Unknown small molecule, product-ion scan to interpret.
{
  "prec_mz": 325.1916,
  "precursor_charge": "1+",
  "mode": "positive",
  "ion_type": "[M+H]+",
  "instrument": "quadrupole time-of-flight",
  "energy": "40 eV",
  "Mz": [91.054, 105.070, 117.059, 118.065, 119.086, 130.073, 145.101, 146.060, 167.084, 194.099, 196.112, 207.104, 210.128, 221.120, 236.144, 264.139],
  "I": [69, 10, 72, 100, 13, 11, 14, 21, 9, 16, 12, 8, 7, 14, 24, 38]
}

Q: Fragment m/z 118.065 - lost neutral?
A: C12H17NO2
Q: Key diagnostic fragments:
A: 91.054 = benzyl/tropylium
Q: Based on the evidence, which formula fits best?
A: C20H24N2O2
Q: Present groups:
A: amide, alcohol, aniline nitrogen, benzene ring
Q: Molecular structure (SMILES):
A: C(O)CNC(=O)c1cccc(NC2CC(c3cccc(C)c3)C2)c1
Q: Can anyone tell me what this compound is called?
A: N-(2-hydroxyethyl)-3-{[3-(3-methylphenyl)cyclobutyl]amino}benzamide
